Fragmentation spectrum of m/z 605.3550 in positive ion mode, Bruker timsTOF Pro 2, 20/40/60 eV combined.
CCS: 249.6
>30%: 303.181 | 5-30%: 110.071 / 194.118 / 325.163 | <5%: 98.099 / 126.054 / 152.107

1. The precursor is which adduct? [2M+H]+
2. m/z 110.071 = C5H8N3+
3. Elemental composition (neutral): C16H22N4O2
4. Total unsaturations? 8
5. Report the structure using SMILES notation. Cn1cc(N2CC(C(=O)N3CC(C4CC4)C3)CCC2=O)cn1
